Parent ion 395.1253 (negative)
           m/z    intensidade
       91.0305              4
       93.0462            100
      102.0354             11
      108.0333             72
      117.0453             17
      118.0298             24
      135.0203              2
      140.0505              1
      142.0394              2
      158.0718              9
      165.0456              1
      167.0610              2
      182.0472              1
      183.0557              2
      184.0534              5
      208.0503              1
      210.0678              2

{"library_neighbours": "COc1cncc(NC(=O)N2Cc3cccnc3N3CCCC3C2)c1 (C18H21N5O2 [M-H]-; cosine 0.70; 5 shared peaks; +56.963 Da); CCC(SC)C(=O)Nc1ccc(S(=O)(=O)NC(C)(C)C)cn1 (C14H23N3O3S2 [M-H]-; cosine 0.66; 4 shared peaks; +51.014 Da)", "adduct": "[M-H]-", "neutral_mass": "396.1335", "formula": "C22H16N6O2", "fragments": "118.0298 C7H4NO-; 102.0354 C7H4N-; 93.0462 C5H5N2-", "smiles": "Cc1c(C(=O)Nc2ccc(Oc3cccc(C#N)c3)nc2)cnn1-c1ccccn1", "instrument": "Bruker timsTOF Pro 2", "collision_energy": "60 eV", "ccs": "208.1"}
